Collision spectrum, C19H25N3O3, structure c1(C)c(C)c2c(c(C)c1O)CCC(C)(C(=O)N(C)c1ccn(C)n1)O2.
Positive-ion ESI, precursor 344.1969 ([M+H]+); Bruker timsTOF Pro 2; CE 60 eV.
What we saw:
strong (>30%): 91.055 [C7H7+] 97.064 [C6H9O+] 112.088 [C5H10N3+] 119.086 [C9H11+] 122.073 [C6H8N3+] 124.088 [C6H10N3+] 137.096 [C9H13O+] 149.097 [C10H13O+] 152.119 [C8H14N3+] 165.092 [C10H13O2+] 175.076 [C11H11O2+] 190.099 [C10H12N3O+]
medium (5-30%): 105.071 [C8H9+] 109.102 [C8H13+] 110.072 [C5H8N3+] 129.071 [C10H9+] 135.081 [C9H11O+] 144.094 [C11H12+] 172.089 [C10H10N3+] 189.092 [C12H13O2+]
Ion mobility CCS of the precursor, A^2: 184.4
